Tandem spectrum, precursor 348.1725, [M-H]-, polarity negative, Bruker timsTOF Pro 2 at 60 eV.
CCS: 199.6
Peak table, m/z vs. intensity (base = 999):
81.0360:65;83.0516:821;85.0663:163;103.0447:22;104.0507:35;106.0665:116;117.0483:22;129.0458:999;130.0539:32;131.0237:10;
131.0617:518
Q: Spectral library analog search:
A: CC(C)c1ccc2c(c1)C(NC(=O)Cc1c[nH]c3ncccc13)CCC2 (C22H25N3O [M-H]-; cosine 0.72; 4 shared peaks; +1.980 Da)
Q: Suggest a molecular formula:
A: C21H23N3O2
Q: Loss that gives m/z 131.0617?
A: C13H15NO2
Q: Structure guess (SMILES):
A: O=C(Cc1c[nH]c2ncccc12)Nc1ccc(COC2CCCC2)cc1
